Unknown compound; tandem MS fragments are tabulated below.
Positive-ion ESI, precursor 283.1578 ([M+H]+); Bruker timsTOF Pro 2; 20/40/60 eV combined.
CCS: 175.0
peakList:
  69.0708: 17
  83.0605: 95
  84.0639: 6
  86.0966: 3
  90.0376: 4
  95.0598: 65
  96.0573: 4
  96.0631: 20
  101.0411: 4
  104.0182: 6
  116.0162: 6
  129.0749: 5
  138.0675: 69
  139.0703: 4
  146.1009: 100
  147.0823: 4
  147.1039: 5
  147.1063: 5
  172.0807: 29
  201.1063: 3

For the [M+H]+ case the neutral comes to 283.1578 - 1.0073 = 282.1505 Da.
Got 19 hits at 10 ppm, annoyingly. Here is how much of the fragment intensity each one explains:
C13H22N4OS -3.2 ppm, 93%
C8H17F3N8 -8.2 ppm, 71%
C11H27N2O2PS -9.1 ppm, 77%
The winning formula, C13H22N4OS, shows a -3.2 ppm deviation and RDBE 5.
Consistent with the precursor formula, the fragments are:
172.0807 C8H14NOS+, loss of C5H9N3
146.1009 C7H16NS+, loss of C6H7N3O
138.0675 C6H8N3O+, loss of C7H15NS
129.0749 C7H13S+, loss of C6H10N4O
116.0162 C4H6NOS+, loss of C9H17N3
104.0182 C3H6NOS+, loss of C10H17N3
95.0598 C5H7N2+, loss of C8H16N2OS
83.0605 C4H7N2+, loss of C9H16N2OS
69.0708 C5H9+, loss of C8H14N4OS
Substructure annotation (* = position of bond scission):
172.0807 *C(=O)N1CCSC(C(C)C)C1
146.1009 *N1CCSC(C(C)C)C1
138.0675 *C(=O)NCc1cnn(C)c1
129.0749 *CCSC(C*)C(C)C
The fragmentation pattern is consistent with C1CSC(C(C)C)CN1C(=O)NCc1cnn(C)c1, formula C13H22N4OS.
